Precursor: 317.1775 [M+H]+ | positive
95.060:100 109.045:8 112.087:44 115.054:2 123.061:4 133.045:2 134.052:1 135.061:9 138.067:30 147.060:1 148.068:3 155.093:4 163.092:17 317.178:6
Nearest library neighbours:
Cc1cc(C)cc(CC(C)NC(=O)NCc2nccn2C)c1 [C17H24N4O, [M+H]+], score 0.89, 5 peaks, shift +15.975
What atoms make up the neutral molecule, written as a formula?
C17H21FN4O
Any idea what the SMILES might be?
CC1CCc2c(F)cccc2C1NC(=O)NCc1nccn1C
MS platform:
Bruker timsTOF Pro 2
Which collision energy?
20/40/60 eV combined
CCS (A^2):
177.3
